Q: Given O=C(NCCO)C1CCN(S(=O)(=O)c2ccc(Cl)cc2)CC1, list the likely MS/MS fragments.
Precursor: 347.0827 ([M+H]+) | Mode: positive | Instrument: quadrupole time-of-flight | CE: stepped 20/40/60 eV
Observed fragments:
82.065[17] C5H8N+; 111.000[100] C6H4Cl+;
174.962[66] C6H4ClO2S+; 203.988[29] C7H7ClNO2S+;
258.035[55] C11H13ClNO2S+; 286.030[35] C12H13ClNO3S+;
329.072[17] C14H18ClN2O3S+; 347.083[43] C14H20ClN2O4S+
CCS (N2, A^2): 173.7
